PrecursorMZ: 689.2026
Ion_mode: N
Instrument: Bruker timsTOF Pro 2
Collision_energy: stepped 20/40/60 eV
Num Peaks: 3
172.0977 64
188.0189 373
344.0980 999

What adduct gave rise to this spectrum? [2M-H]-. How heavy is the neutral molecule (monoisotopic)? 345.1046. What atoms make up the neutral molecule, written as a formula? C15H20FNO5S. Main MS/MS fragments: 188.0189 C7H7FNO2S-. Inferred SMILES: O=C(O)C(CNS(=O)(=O)Cc1cccc(F)c1)C1CCOCC1. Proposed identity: 3-[(3-fluorophenyl)methanesulfonamido]-2-(oxan-4-yl)propanoic acid.
